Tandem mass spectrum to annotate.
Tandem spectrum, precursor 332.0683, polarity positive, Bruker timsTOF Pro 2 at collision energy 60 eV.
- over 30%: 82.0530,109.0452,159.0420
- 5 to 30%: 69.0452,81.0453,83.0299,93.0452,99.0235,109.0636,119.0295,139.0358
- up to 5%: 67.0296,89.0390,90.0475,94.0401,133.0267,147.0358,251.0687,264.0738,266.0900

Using [M+H]+, the arithmetic 332.0683 - 1.0073 gives 331.0610 Da for M.
Of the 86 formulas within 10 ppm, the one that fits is C13H12F3N3O2S (+2.4 ppm, RDBE 8).
What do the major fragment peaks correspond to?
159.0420 C8H6F3+, loss of C5H7N3O2S
139.0358 C8H5F2+, loss of C5H8FN3O2S
119.0295 C8H4F+, loss of C5H9F2N3O2S
93.0452 C5H5N2+, loss of C8H8F3NO2S
The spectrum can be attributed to 2-methyl-N-(4-methylpyrimidin-2-yl)-4-(trifluoromethyl)benzene-1-sulfonamide, C13H12F3N3O2S, Cc1ccnc(NS(=O)(=O)c2ccc(C(F)(F)F)cc2C)n1.
